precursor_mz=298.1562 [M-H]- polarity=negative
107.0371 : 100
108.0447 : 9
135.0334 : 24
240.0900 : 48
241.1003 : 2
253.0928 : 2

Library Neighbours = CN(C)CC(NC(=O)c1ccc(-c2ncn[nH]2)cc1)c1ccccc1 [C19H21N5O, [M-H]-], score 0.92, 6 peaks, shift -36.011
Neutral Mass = 299.1634
Formula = C17H21N3O2
Fragments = 240.0900 C14H12N2O2-, 135.0334 C7H5NO2-, 108.0447 C6H6NO-, 107.0371 C6H5NO-
Smiles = Cc1ccc(C(=O)NC(CN(C)C)c2ccccc2)c(=O)[nH]1
Instrument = Bruker timsTOF Pro 2
Collision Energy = 40 eV
Ccs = 179.1
